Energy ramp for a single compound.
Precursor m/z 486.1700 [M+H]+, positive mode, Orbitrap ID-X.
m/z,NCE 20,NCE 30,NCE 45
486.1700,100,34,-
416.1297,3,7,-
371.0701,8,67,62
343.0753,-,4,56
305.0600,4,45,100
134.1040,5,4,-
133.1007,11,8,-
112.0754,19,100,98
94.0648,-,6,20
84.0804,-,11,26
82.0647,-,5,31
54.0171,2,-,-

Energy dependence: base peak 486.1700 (C24H26ClFN5O3+) at low CE -> 305.0600 (C14H11ClFN4O+) at high CE.
Annotate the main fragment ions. 371.0701 C18H13ClFN4O2+, 343.0753 C17H13ClFN4O+, 305.0600 C14H11ClFN4O+, 112.0754 C6H10NO+, 94.0648 C6H8N+, 84.0804 C5H10N+, 82.0647 C5H8N+
Molecular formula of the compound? C24H25ClFN5O3
What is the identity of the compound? Afatinib
Please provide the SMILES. CN(C)CC=CC(=O)Nc1cc2c(Nc3ccc(F)c(Cl)c3)ncnc2cc1OC1CCOC1
